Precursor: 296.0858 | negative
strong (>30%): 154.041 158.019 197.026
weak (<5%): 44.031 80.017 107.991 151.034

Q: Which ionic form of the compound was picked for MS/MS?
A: [M-H]-
Q: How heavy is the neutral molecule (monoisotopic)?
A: 297.0925
Q: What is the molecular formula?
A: C13H13F2N3O3
Q: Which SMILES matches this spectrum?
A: COc1ccc(C(=O)Nc2cnn(C)c2)cc1OC(F)F
Q: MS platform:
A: Bruker timsTOF Pro 2
Q: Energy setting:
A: 60 eV
Q: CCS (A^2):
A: 186.5
